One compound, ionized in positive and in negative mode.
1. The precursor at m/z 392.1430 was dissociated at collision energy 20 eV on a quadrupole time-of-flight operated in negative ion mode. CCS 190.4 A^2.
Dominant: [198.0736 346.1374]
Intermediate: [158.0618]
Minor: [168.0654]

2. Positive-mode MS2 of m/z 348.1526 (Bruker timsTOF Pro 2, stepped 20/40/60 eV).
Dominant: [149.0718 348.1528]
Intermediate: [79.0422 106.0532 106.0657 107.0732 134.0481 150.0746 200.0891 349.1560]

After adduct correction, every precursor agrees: 347.1448 from 392.1430 as [M+HCOO]-; 347.1453 from 348.1526 as [M+H]+.
Question: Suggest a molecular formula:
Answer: C18H19F2N3O2
Question: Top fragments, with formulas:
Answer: from the [M+H]+ precursor, 200.0891 C10H12F2NO+; 107.0732 C7H9N+; 106.0657 C7H8N+
Question: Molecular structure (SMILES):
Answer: c1cncc(C(C)NC(=O)N2CCOC(c3ccc(F)c(F)c3)C2)c1
